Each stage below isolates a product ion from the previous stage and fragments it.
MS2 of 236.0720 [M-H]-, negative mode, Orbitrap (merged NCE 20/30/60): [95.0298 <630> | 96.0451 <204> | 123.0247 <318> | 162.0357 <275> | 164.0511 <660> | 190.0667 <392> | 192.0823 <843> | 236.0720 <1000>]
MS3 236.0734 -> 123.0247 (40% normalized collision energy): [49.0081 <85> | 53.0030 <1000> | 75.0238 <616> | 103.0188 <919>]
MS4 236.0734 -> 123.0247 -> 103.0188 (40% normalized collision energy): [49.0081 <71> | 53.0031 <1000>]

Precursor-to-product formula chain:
C12H11FNO3- -(C5H7NO2)-> C7H4FO- -(FH)-> C7H3O-
Question: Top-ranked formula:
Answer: C12H12FNO3
Question: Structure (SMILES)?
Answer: O=C(O)C1CCCN1C(=O)c1ccc(F)cc1
Question: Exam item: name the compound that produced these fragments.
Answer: 1-(4-fluorobenzoyl)pyrrolidine-2-carboxylic acid
